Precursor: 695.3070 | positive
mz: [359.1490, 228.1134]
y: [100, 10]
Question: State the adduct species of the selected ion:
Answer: [2M+Na]+
Question: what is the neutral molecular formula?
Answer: C19H20N4O2
Question: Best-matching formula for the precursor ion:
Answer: C38H40N8NaO4+
Question: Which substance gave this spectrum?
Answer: N-(1-cyclopentyl-1H-1,3-benzodiazol-2-yl)-5-cyclopropyl-1,2-oxazole-3-carboxamide
Question: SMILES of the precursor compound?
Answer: O=C(Nc1nc2ccccc2n1C1CCCC1)c1cc(C2CC2)on1
Question: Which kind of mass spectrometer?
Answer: Bruker timsTOF Pro 2
Question: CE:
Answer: 40 eV
Question: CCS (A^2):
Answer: 287.0
